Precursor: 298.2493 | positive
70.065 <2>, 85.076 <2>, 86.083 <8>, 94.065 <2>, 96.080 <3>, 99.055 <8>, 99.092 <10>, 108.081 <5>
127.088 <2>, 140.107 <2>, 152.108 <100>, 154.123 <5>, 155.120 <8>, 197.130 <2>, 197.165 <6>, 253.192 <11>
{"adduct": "[M+H]+", "neutral_mass": "297.2416", "formula": "C16H31N3O2", "precursor_ion": "C16H32N3O2+", "smiles": "CCC(C)NC(=O)CN1CC(N(C)C)C2(CCOCC2)C1", "instrument": "Bruker timsTOF Pro 2", "collision_energy": "40 eV", "ccs": "174.2"}
